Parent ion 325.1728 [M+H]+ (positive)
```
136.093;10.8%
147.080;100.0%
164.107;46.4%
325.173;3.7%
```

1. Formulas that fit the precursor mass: C17H22F2N2O2 (+1.8 ppm), C22H25Cl (+3.2 ppm), C15H27F2O3P (-3.3 ppm); 15 CHNOPSFCl formulas within 5 ppm
2. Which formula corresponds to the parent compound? C17H22F2N2O2
3. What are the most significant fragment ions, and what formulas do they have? 164.107 C10H14NO+, 147.080 C10H11O+, 136.093 C6H12F2N+
4. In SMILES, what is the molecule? O=C(NCC1CCOc2ccccc21)NC1CCC(F)(F)CC1
5. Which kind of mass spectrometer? Orbitrap ID-X
6. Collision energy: 20% (normalized)
